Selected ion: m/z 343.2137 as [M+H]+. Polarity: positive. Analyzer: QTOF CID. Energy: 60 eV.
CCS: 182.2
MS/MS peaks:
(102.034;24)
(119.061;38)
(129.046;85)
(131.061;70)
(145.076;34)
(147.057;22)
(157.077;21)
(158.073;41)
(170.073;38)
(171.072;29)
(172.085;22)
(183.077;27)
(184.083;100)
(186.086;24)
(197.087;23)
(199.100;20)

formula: C19H26N4O2
smiles: CC(O)C1CCCN(c2nc3ccccc3nc2N2CCOCC2)C1
